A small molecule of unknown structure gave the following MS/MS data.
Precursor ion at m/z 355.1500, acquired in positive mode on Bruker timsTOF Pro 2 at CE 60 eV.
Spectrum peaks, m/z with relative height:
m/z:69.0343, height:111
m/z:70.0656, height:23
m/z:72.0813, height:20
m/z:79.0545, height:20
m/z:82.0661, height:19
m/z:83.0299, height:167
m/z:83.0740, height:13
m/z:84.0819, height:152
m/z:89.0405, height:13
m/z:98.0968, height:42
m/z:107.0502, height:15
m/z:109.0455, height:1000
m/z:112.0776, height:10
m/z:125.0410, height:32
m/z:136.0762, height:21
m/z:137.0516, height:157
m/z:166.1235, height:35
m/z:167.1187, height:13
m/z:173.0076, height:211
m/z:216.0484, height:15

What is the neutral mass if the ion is [M+H]+? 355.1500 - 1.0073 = 354.1427 Da.
Elemental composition C17H23FN2O3S (+3.9 ppm, RDBE 7), picked from 74 formulas within 10 ppm.
Breaking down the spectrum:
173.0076 C7H6FO2S+, loss of C10H18N2O
109.0455 C7H6F+, loss of C10H18N2O3S; fluorobenzyl
98.0968 C6H12N+, loss of C11H12FNO3S
84.0819 C5H10N+, loss of C12H14FNO3S
69.0343 C4H5O+, loss of C13H19FN2O2S
Interpreted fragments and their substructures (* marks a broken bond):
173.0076 *S(=O)(=O)c1c(C)cccc1F
109.0455 *c1c(C)cccc1F
69.0343 *C(=O)C1CC1
The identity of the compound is Cc1cccc(F)c1S(=O)(=O)N1CCN(C(=O)C2CC2)CC1(C)C, formula C17H23FN2O3S.
Isomeric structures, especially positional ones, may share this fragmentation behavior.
